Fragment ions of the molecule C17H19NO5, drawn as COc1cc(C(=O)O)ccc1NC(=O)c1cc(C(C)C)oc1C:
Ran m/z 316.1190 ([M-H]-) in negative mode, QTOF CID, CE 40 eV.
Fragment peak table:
strong (>30%): 107.0369 133.0173 [C7H3NO2-] 257.1053 [C15H15NO3-]
medium (5-30%): 123.0807 [C8H11O-]
weak (<5%): 117.0221 [C7H3NO-] 134.0246 [C7H4NO2-] 166.0873 [C9H12NO2-] 214.0508 [C12H8NO3-] 242.0823 [C14H12NO3-]
